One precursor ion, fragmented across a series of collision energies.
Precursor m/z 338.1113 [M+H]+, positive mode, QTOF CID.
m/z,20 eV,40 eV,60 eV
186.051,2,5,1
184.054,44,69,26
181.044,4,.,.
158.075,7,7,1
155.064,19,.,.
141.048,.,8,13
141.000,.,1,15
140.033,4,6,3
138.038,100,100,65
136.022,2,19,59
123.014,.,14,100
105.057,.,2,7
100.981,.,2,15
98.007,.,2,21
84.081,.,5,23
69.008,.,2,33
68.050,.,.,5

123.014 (C6H5NS+) becomes the base peak at high energy, while 138.038 (C7H8NS+) holds that role at low energy.
1. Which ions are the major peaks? 184.054 C7H10N3OS+; 155.064 C7H11N2S+; 141.048 C6H9N2S+; 141.000 C4H3N3OS+; 138.038 C7H8NS+; 136.022 C7H6NS+; 123.014 C6H5NS+; 98.007 C4H4NS+
2. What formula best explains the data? C14H19N5OS2
3. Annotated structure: CCCCc1nnc(NC(=O)NC(c2nccs2)C2CC2)s1
